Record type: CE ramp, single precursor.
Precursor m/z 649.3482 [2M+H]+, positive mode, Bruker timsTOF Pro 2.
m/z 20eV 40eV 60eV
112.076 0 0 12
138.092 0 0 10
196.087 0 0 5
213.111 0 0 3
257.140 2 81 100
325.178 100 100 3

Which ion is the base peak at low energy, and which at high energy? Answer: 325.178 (C17H21N6O+) and 257.140 (C14H17N4O+), respectively.
{"formula": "C17H20N6O", "smiles": "n1cc(C#N)ccc1N1CCC(C(=O)NCCn2ccnc2)CC1", "name": "1-(5-cyanopyridin-2-yl)-N-[2-(1H-imidazol-1-yl)ethyl]piperidine-4-carboxamide"}
